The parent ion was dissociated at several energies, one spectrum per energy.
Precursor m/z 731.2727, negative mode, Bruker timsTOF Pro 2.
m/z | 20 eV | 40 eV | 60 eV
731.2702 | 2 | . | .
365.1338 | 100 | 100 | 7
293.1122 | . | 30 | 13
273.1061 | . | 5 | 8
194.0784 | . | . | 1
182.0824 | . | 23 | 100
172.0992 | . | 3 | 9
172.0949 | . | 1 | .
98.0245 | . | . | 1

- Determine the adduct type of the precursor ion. [2M-H]-
- Fragment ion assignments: 293.1122 C12H16F3N2O3-; 182.0824 C9H12NO3-
- What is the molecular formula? C15H21F3N2O5
- Please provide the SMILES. O=C(O)CCN(CC1CCCO1)C(=O)C1CC(=O)N(CC(F)(F)F)C1
- Give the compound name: 3-{1-[5-oxo-1-(2,2,2-trifluoroethyl)pyrrolidin-3-yl]-N-[(oxolan-2-yl)methyl]formamido}propanoic acid
